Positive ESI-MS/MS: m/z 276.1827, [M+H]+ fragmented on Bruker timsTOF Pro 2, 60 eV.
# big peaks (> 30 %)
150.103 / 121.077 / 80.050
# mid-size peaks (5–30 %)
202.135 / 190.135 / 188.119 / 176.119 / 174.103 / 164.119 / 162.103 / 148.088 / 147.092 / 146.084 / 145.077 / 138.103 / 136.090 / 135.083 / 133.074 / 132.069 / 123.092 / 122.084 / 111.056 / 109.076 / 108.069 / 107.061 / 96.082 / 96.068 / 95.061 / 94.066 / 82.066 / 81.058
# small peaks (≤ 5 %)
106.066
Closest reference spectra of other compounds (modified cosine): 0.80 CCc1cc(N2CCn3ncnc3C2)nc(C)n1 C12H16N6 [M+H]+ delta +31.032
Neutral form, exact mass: 275.1746
Formulas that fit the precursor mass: C14H21N5O (+3.0 ppm), C12H26N3O2P (-3.1 ppm), C13H26ClN3O (-3.7 ppm), C14H29NS2 (+4.7 ppm), C9H21F4N5 (+7.7 ppm); 8 CHNOPSFCl formulas within 10 ppm
Suggest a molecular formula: C14H21N5O
Exercise: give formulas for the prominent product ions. 202.135 C12H16N3+, 164.119 C9H14N3+, 150.103 C8H12N3+, 138.103 C7H12N3+, 121.077 C7H9N2+, 108.069 C6H8N2+, 107.061 C6H7N2+, 80.050 C5H6N+
Identify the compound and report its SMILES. CCc1cc(N2CCC3C(C2)NC(=O)N3C)nc(C)n1
